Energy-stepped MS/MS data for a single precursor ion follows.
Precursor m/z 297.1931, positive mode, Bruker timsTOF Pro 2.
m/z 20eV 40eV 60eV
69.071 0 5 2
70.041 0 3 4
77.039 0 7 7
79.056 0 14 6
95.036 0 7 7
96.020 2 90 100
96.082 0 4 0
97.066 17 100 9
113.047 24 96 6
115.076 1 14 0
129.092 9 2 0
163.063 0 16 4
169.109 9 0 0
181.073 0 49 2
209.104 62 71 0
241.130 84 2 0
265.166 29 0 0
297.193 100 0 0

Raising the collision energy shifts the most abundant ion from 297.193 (C14H25N4O3+) to 96.020 (C3H2N3O+).
1. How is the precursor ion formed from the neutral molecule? [M+H]+
2. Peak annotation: 265.166 C13H21N4O2+; 241.130 C10H17N4O3+; 209.104 C9H13N4O2+; 181.073 C7H9N4O2+; 163.063 C7H7N4O+; 115.076 C6H11O2+; 113.047 C3H5N4O+; 97.066 C6H9O+
3. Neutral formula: C14H24N4O3
4. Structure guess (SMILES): COCCC1(NC(=O)c2ncn(C(C)(C)C)n2)CCOC1
